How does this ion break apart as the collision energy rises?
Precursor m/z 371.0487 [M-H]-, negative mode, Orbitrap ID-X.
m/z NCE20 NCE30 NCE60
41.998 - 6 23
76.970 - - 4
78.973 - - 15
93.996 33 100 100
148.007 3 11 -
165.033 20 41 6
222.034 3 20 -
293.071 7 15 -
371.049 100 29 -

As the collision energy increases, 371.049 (C13H15N4O5S2-) gives way to 93.996 (CH4NO2S-) as the dominant ion.
{"formula": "C13H16N4O5S2", "smiles": "CS(=O)(=O)NC(=O)CCNC(=O)CCc1nc(-c2ccsc2)no1"}
